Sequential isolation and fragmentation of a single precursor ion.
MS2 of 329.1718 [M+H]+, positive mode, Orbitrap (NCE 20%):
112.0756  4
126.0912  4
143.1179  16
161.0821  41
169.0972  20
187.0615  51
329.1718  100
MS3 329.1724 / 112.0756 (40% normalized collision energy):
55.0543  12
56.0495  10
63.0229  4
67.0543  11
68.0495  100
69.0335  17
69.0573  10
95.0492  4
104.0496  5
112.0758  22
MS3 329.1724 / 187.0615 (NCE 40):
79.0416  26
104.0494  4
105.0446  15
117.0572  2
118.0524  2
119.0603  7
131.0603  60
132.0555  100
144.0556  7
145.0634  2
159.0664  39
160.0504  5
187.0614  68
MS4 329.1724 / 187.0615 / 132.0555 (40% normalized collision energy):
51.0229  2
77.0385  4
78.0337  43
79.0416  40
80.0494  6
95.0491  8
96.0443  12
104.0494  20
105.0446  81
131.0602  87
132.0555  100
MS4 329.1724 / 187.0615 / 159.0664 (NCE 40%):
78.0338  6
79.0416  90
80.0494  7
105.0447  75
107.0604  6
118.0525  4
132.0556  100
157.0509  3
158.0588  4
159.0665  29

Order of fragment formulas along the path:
C16H21N6O2+, minus C10H11N5O gives C6H10NO+
C16H21N6O2+, minus C7H14N2O gives C9H7N4O+, minus C2HNO gives C7H6N3+
C16H21N6O2+, minus C7H14N2O gives C9H7N4O+, minus CO gives C8H7N4+
{"formula": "C16H20N6O2", "smiles": "CN1CC(CCNC(=O)Nc2cnn(-c3ccncc3)c2)CC1=O"}
